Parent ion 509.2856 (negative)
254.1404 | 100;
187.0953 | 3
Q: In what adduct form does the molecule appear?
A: [2M-H]-
Q: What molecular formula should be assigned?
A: C13H21NO4
Q: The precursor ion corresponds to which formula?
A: C26H41N2O8-
Q: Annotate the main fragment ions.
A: 254.1404 C13H20NO4-
Q: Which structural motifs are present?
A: carboxylic acid, amide, morpholine
Q: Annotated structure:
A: CC1(C)C(C(=O)N2CCOC(C(=O)O)C2)C1(C)C
Q: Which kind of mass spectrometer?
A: Bruker timsTOF Pro 2
Q: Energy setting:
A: stepped 20/40/60 eV
Q: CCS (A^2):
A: 222.5
